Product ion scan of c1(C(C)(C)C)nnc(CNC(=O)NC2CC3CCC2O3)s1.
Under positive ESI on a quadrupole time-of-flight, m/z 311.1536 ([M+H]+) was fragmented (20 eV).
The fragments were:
172.0909   100 C7H14N3S+; 198.0701   18 C8H12N3OS+; 114.0917   11 C6H12NO+; 311.1544   7 C14H23N4O2S+; 174.0867   5; 143.0642   4 C6H11N2S+
CCS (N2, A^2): 176.6
